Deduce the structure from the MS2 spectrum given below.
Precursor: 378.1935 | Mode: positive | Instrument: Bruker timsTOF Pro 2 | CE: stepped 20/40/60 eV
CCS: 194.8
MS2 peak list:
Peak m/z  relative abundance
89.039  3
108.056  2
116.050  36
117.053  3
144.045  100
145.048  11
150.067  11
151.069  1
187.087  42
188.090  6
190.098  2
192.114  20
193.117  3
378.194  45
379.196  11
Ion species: [M+H]+
Neutral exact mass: 377.1852
Looking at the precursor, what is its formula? C21H24N5O2+
Calculated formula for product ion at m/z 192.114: C10H14N3O+
To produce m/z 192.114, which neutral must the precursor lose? C11H10N2O
Candidate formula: C21H23N5O2
SMILES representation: O=C(c1ccc2[nH]ccc2c1)N1CCOC(c2ccnc(N3CCCC3)n2)C1
